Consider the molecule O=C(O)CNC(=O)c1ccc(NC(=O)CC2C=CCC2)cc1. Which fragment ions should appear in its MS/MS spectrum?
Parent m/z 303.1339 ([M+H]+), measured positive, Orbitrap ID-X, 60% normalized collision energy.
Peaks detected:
HIGH at m/z 120.0439.
MID at m/z 65.0383,67.0539,92.0491,110.0596.
